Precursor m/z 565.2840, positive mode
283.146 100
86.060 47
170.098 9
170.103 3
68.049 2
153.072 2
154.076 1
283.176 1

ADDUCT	[2M+H]+
FORMULA	C14H19FN2O3
PRECURSOR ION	C28H39F2N4O6+
RDBE	6
SMILES	COc1ccc(CCNC(=O)C2CC(O)CN2)cc1F
INSTRUMENT	Bruker timsTOF Pro 2
COLLISION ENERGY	40 eV
CCS	217.3
